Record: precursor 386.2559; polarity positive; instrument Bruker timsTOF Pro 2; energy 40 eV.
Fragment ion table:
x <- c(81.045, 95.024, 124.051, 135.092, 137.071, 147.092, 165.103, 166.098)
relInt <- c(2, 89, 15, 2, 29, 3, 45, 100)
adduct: [M+H]+
formula: C21H31N5O2
groups: amide, pyrazole
smiles: CCCn1nccc1C(=O)N1CC2(CCOCC2)C1c1cnn(C(C)(C)C)c1
